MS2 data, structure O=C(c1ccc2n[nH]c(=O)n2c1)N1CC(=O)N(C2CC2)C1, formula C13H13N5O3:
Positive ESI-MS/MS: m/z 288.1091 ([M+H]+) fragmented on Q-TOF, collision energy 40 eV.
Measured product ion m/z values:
# Big peaks (>30%)
191.057 [C8H7N4O2+], 162.030 [C7H4N3O2+], 134.036 [C6H4N3O+]
# Mid-size peaks (5-30%)
164.046 [C7H6N3O2+], 135.049, 78.035 [C5H4N+], 149.059, 106.029 [C6H4NO+]
CCS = 175.4
